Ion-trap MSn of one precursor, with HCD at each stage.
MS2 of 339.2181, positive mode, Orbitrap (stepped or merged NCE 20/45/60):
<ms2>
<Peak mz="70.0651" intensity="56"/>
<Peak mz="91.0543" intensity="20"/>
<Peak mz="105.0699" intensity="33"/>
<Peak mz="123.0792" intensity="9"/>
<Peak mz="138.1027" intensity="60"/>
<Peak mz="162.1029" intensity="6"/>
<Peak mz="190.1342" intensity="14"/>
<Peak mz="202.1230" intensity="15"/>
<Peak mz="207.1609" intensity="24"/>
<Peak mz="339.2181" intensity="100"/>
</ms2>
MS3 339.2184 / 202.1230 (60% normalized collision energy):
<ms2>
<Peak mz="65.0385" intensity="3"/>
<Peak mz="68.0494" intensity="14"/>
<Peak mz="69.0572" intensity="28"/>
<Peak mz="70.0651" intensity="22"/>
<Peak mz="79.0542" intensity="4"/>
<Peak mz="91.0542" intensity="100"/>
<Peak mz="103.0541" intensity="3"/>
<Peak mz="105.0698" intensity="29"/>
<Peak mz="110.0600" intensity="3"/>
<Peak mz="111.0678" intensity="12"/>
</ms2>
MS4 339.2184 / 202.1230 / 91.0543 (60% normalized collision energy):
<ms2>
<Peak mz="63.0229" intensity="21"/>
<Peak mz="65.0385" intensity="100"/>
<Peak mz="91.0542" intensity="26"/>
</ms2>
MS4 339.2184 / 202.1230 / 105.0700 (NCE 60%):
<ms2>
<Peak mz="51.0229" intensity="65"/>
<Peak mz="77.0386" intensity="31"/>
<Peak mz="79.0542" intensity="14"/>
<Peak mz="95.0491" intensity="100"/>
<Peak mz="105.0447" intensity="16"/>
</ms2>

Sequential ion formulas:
C20H27N4O+, minus C7H11N3 gives C13H16NO+, minus C6H9NO gives C7H7+
C20H27N4O+, minus C7H11N3 gives C13H16NO+, minus C5H7NO gives C8H9+
Q: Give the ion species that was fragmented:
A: [M+H]+
Q: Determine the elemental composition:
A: C20H26N4O
Q: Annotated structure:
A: c1cccc(CCC(=O)N2CCC(Nc3ccnc(C(C)C)n3)C2)c1
